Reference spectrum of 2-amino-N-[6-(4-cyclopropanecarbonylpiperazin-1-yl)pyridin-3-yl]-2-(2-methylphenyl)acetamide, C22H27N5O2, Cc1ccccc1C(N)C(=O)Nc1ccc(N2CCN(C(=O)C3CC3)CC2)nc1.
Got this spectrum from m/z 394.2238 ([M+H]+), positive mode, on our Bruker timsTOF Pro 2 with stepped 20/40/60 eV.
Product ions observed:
# Strong (above 30% of base peak)
266.1302 [C16H16N3O+] 281.1768 [C17H21N4+] 309.1716 [C18H21N4O+] 377.1979 [C22H25N4O2+] 394.2247 [C22H28N5O2+]
# Medium (5-30%)
120.0818 [C8H10N+] 177.1145 [C9H13N4+] 179.1305 [C9H15N4+] 223.1119 238.1347 [C15H16N3+] 245.1405 [C13H17N4O+] 247.1560 [C13H19N4O+] 307.1562 [C18H19N4O+] 349.2032 [C21H25N4O+]
# Weak (below 5%)
136.0878 [C7H10N3+] 195.0927 [C13H11N2+]
Ion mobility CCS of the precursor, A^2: 205.9
